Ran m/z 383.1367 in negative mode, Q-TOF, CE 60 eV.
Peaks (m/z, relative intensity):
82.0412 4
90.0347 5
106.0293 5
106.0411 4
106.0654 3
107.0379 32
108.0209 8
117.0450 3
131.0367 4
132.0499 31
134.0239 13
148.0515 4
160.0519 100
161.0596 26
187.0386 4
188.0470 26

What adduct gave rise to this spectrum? [M-H]-
What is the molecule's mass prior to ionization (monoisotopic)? 384.1434
What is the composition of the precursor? C19H19N4O5-
Assign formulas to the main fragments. 188.0470 C9H6N3O2-, 161.0596 C10H9O2-, 160.0519 C8H6N3O-, 134.0239 C7H4NO2-, 106.0293 C6H4NO-
What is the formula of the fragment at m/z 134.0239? C7H4NO2-
Interpret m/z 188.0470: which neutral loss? C10H13NO3
Give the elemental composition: C19H20N4O5
Unsaturation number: 12
What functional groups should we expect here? carboxylic acid; amide; benzene ring; pyrazole; pyrimidine
Annotated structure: Cc1[nH]c2ccnn2c(=O)c1CC(=O)Nc1ccc(OCCCC(=O)O)cc1
Putative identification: 4-[4-(2-{5-methyl-7-oxo-4H,7H-pyrazolo[1,5-a]pyrimidin-6-yl}acetamido)phenoxy]butanoic acid
